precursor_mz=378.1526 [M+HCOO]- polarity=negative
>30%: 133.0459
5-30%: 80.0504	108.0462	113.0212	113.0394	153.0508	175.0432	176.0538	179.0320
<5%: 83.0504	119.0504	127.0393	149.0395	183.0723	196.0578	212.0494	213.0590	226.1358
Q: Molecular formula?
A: C19H21F2NO2
Q: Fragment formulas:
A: 179.0320 C10H5F2O-; 133.0459 C9H6F-; 113.0394 C9H5-; 113.0212 C6H3F2-; 80.0504 C5H6N-
Q: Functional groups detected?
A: amide; benzene ring; aryl fluoride
Q: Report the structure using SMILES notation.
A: O=C(NC1C2CCOC2C12CCC2)C1CC1c1cccc(F)c1F
Q: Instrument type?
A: Bruker timsTOF Pro 2
Q: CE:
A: 60 eV
Q: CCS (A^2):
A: 191.5
